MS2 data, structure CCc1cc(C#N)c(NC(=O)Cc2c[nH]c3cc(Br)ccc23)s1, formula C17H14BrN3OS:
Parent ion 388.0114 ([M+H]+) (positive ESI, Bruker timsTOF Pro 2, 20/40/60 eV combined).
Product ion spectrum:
```
	128.0496: 22 C9H6N+
	129.0576: 189 C9H7N+
	130.0653: 334 C9H8N+
	153.0488: 29 C7H9N2S+
	157.0526: 30 C10H7NO+
	207.9761: 999 C9H7BrN+
	309.0931: 21 C17H15N3OS+
	388.0124: 38 C17H15BrN3OS+
```
